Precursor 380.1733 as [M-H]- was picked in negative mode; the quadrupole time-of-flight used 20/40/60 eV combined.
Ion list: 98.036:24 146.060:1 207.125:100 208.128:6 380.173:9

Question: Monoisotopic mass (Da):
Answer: 381.1801
Question: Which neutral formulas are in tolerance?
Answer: C17H32FNO3S2 (-0.5 ppm), C20H23N5O3 (+1.3 ppm), C17H30ClF2N3S (-3.0 ppm), C15H21F2N9O (-8.2 ppm), C12H24FN7O6 (+8.8 ppm); 59 CHNOPSFCl formulas within 10 ppm
Question: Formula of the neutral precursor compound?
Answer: C20H23N5O3
Question: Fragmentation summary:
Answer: 207.125 C10H15N4O-, 98.036 C3H4N3O-
Question: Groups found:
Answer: urea, benzene ring, pyrrolidine, furan
Question: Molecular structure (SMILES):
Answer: Cn1c(C2C(C3CC3)CCN2C(=O)NCc2cc3ccccc3o2)n[nH]c1=O
